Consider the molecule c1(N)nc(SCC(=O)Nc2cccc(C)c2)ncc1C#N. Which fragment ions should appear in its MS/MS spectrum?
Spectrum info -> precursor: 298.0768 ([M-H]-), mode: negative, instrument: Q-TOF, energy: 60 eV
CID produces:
STRONG, 30-100%: m/z 131.062, 92.026
MEDIUM, 5-30%: m/z 132.044, 117.021, 90.010, 65.015, 64.007
WEAK, 0-5%: m/z 130.053, 119.036
CCS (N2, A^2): 167.5
